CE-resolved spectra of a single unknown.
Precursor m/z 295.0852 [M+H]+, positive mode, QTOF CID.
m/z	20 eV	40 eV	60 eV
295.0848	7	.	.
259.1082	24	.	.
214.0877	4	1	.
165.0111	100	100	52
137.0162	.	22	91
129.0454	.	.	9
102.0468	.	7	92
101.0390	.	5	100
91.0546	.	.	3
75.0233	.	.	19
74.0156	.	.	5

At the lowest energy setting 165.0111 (C9H6ClO+) is the base peak; at the highest, 101.0390 (C8H5+) is.
1. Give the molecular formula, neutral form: C14H15ClN2O3
2. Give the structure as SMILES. NC(=O)C1CC(O)CN1Cc1c(Cl)oc2ccccc12
3. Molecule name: (2S,4R)-1-[(2-chloro-1-benzofuran-3-yl)methyl]-4-hydroxypyrrolidine-2-carboxamide
